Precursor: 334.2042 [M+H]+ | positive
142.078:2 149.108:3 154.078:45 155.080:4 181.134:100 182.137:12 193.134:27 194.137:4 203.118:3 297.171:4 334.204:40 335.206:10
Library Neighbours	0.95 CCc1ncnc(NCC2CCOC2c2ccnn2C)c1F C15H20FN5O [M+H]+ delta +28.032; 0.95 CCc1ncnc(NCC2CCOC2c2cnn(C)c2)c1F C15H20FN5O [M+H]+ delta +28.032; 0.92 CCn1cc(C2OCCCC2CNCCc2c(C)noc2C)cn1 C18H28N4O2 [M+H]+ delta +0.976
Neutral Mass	333.1965
Candidate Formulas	C17H24FN5O (+1.3 ppm), C12H24F5N5 (+5.2 ppm), C17H29F2NOS (+9.4 ppm); 19 CHNOPSFCl formulas within 10 ppm
Formula	C17H24FN5O
Fragments	193.134 C11H17N2O+, 181.134 C10H17N2O+, 154.078 C7H9FN3+
Smiles	CCc1ncnc(NCC2CCCOC2c2cnn(CC)c2)c1F
Instrument	Bruker timsTOF Pro 2
Collision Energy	20 eV
Ccs	177.9
